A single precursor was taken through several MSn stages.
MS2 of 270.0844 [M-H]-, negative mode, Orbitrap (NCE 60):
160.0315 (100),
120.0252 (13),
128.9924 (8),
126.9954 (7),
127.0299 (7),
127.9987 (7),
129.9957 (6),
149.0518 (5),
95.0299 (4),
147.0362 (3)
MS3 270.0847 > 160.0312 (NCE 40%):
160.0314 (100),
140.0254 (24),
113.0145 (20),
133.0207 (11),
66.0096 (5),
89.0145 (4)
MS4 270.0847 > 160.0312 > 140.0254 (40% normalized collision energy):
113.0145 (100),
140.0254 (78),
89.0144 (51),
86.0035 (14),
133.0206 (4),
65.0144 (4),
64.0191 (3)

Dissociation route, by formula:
C15H10F2N3- -(C7H7F)-> C8H3FN3- -(FH)-> C8H2N3-
{"formula": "C15H11F2N3", "smiles": "Fc1ccc(CNc2ncnc3ccc(F)cc23)cc1", "name": "Spautin-1"}
